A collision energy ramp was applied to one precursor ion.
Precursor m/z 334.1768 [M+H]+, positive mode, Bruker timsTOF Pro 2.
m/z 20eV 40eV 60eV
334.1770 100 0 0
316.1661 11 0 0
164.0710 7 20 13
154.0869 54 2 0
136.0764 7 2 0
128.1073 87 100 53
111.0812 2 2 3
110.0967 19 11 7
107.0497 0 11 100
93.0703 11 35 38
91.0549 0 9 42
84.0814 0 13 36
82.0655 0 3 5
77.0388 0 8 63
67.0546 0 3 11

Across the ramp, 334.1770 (C17H24N3O4+) is the base peak at the low end and 107.0497 (C7H7O+) at the high end.
Q: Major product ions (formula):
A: 316.1661 C17H22N3O3+; 164.0710 C9H10NO2+; 154.0869 C8H12NO2+; 128.1073 C7H14NO+; 110.0967 C7H12N+; 107.0497 C7H7O+; 93.0703 C7H9+; 91.0549 C7H7+
Q: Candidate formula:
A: C17H23N3O4
Q: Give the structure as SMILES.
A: NC(=O)COc1cccc(CNC(=O)N2C3CCC2CC(O)C3)c1
